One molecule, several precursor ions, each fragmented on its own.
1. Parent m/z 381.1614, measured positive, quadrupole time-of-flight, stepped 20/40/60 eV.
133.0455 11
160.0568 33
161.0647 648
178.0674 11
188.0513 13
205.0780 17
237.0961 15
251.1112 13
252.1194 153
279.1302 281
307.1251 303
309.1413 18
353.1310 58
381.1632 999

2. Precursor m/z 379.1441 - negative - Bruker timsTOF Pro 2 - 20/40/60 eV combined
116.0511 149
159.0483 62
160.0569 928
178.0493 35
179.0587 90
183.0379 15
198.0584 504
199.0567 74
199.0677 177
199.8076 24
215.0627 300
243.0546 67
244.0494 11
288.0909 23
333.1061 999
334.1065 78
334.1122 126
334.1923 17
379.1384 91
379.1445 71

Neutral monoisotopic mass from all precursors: 380.1541 from 381.1614 as [M+H]+; 380.1514 from 379.1441 as [M-H]-.
Question: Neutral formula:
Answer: C22H21FN2O3
Question: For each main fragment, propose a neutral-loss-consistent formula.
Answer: from the [M-H]- precursor, 333.1061 C20H14FN2O2-, 215.0627 C12H8FN2O-, 199.0677 C12H8FN2-, 160.0569 C10H7FN-, 116.0511 C8H6N-
Question: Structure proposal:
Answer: c1ccccc1CC(NC(=O)c1cc(C)nc2cc(F)ccc12)C(=O)OCC
